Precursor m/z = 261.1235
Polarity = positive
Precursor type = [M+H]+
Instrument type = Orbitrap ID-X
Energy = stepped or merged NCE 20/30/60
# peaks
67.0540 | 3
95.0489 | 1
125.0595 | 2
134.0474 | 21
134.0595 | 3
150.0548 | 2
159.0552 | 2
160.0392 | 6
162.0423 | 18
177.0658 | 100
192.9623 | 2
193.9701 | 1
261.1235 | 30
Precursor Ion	C14H17N2O3+
Formula	C14H16N2O3
Smiles	COc1ccc2c(=O)n(CC3(O)CCC3)cnc2c1
